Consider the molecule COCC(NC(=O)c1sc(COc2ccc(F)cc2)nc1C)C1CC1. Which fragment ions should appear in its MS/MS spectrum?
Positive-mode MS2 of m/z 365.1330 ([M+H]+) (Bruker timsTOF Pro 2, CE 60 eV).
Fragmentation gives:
| m/z | rel. int. | ion |
|---|---|---|
| 69.989 | 6 |  |
| 70.066 | 7 | C4H8N+ |
| 70.997 | 8 |  |
| 72.004 | 7 |  |
| 82.067 | 6 | C5H8N+ |
| 85.012 | 13 |  |
| 98.061 | 5 | C5H8NO+ |
| 111.015 | 25 |  |
| 112.023 | 100 |  |
| 139.009 | 30 |  |
| 140.018 | 74 |  |
| 156.036 | 11 |  |
Collision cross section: 195.1
